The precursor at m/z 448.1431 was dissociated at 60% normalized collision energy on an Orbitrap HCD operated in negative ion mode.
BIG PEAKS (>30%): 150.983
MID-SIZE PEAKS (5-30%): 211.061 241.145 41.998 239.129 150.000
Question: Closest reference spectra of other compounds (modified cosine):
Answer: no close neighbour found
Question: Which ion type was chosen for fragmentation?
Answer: [M-H]-
Question: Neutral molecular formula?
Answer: C21H22F3N5OS
Question: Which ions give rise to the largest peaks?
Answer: 41.998 CNO-
Question: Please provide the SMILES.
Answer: O=C(c1ccc(C(F)(F)F)s1)N1CCC2(C1)Nc1cccnc1N=C2NC1CCCC1
